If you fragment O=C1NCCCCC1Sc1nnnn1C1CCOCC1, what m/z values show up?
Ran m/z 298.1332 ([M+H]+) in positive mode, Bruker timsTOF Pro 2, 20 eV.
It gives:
298.134:100[C12H20N5O2S+] 144.048:95[C6H10NOS+] 214.076:64[C7H12N5OS+] 116.053:20[C5H10NS+] 171.059:8
